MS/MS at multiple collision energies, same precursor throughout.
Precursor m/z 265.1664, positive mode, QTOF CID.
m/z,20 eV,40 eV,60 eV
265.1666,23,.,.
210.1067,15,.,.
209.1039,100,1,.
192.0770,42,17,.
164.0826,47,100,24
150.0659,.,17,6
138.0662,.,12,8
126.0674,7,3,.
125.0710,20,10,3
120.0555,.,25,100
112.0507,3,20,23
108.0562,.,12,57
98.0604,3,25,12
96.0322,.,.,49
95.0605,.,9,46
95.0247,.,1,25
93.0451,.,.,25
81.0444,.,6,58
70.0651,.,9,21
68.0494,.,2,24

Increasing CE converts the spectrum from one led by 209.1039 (C9H13N4O2+) to one led by 120.0555 (C6H6N3+).
Name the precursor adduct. [M+H]+
What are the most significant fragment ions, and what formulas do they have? 209.1039 C9H13N4O2+, 192.0770 C9H10N3O2+, 164.0826 C8H10N3O+, 150.0659 C7H8N3O+, 138.0662 C6H8N3O+, 120.0555 C6H6N3+, 112.0507 C4H6N3O+, 108.0562 C5H6N3+
Best-fit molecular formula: C13H20N4O2
Q: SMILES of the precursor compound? CC(C)COc1cncc(NCC2CCC(=O)N2)n1
State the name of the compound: 5-({[6-(2-methylpropoxy)pyrazin-2-yl]amino}methyl)pyrrolidin-2-one
